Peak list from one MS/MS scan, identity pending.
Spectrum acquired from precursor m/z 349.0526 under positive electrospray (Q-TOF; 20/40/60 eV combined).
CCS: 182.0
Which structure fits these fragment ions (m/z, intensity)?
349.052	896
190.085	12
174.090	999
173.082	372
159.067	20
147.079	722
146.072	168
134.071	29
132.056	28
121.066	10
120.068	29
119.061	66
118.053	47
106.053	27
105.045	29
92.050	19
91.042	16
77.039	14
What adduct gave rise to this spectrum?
[M+H]+
Uncharged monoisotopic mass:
348.0448
Which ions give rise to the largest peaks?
173.082 C9H9N4+; 146.072 C8H8N3+
Which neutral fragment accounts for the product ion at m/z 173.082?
C6H5ClO2S
Elemental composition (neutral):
C15H13ClN4O2S
Substructures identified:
aniline nitrogen; sulfonamide; benzene ring; aryl chloride
Molecule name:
2-chloro-N-[3-(1-methyl-1H-1,2,4-triazol-3-yl)phenyl]benzene-1-sulfonamide
Write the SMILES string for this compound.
c1cccc(Cl)c1S(=O)(=O)Nc1cccc(-c2ncn(C)n2)c1
